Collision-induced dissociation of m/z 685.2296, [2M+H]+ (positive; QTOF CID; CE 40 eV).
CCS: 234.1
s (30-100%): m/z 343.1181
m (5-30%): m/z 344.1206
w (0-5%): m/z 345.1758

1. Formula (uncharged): C15H14F4N4O
